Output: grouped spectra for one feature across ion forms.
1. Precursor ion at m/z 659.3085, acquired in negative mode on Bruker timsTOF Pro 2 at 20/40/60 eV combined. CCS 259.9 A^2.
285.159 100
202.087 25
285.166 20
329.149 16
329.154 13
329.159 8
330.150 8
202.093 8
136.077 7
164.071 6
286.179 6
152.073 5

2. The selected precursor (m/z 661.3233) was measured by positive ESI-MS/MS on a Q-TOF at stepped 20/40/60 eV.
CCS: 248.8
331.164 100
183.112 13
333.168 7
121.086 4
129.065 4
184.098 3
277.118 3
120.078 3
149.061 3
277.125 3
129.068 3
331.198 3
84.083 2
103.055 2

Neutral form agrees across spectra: 330.1579 from 659.3085 as [2M-H]-; 330.1580 from 661.3233 as [2M+H]+.
Assigned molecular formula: C18H22N2O4. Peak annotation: from the [2M+H]+ precursor, 183.112 C9H15N2O2+; 149.061 C9H9O2+; 129.065 C5H9N2O2+. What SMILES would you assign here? O=C(NC(C)(C(=O)O)c1ccccc1)C1CC(=O)N(CC2CC2)C1.
